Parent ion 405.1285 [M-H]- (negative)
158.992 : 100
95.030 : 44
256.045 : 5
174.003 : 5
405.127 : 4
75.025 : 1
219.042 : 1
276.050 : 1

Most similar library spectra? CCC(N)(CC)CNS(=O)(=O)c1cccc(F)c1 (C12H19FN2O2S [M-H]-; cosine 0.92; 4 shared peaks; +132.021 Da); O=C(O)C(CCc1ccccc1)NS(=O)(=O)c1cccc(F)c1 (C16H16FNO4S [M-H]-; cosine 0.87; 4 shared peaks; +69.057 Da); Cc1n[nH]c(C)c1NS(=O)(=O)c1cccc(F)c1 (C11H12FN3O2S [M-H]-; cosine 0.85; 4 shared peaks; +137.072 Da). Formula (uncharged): C20H23FN2O4S. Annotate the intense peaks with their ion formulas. 256.045 C11H11FNO3S-, 158.992 C6H4FO2S-, 95.030 C6H4F-. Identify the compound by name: 2-fluoro-N-[1-(2-methylmorpholin-4-yl)-1-oxo-3-phenylpropan-2-yl]benzene-1-sulfonamide. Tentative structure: O=S(=O)(NC(Cc1ccccc1)C(=O)N1CCOC(C)C1)c1ccccc1F. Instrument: Bruker timsTOF Pro 2. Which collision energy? 40 eV. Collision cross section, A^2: 191.0.
